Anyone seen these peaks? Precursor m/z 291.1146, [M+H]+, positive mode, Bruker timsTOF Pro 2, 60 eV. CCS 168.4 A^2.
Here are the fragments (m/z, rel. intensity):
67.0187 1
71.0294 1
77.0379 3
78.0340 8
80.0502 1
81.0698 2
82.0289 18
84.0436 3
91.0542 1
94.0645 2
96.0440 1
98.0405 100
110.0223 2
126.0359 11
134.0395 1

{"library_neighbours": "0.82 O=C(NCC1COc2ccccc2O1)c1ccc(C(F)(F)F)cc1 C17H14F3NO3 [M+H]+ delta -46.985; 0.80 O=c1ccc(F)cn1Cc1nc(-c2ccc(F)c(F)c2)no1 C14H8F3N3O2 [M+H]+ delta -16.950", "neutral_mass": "290.1067", "formula": "C15H15FN2O3", "diagnostic_ions": "77.0379 = phenyl", "smiles": "Cc1cc(C(=O)Nc2ccc(F)cc2OCC2CC2)on1"}
